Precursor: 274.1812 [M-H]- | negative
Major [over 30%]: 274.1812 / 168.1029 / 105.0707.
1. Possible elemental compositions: C17H25NO2 (-0.2 ppm), C10H25N7S (-2.7 ppm), C12H26ClN5 (+2.9 ppm), C14H26FNO3 (-4.3 ppm), C10H22FN7O (+5.4 ppm); 7 CHNOPSFCl formulas within 10 ppm
2. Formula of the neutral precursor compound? C17H25NO2
3. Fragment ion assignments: 168.1029 C9H14NO2-, 105.0707 C8H9-
4. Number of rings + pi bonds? 6
5. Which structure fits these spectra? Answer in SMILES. Cc1cccc(CC(=O)NCC(O)C2CCCCC2)c1
6. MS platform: Bruker timsTOF Pro 2
7. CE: 20 eV
8. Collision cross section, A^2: 172.1
